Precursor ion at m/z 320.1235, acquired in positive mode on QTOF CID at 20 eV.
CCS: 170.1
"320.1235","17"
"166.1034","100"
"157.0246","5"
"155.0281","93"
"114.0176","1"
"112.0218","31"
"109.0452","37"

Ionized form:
[M+H]+
Candidate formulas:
C16H18FN3OS (+2.4 ppm), C8H23ClN5O4P (-4.4 ppm), C9H23Cl2N5O3 (-4.9 ppm), C13H22NO6P (-7.1 ppm), C13H14FN7O2 (-9.6 ppm); 48 CHNOPSFCl formulas within 10 ppm
Anyone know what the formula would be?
C16H18FN3OS
Major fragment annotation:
166.1034 C10H13FN+; 155.0281 C6H7N2OS+; 112.0218 C5H6NS+; 109.0452 C7H6F+
Identify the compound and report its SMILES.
Cc1nc(CNC(=O)N(Cc2ccccc2F)C2CC2)cs1
